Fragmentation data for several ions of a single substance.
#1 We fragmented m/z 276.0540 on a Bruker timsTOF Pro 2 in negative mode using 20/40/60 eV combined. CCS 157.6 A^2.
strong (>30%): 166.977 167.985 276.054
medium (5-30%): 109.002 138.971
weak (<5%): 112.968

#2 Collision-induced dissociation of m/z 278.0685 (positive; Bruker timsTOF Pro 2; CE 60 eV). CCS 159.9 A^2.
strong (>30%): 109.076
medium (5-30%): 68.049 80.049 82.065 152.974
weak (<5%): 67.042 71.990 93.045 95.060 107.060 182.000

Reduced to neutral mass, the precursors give 277.0613 from 276.0540 as [M-H]-, 277.0612 from 278.0685 as [M+H]+.
FORMULA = C9H10F3N5S
FRAGMENTS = from the [M+H]+ precursor, 182.000 C4H3F3N3S+; 152.974 C3F3N2S+; 109.076 C6H9N2+; 95.060 C5H7N2+; 80.049 C5H6N+
SMILES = Cc1c(CNc2nnc(C(F)(F)F)s2)cnn1C
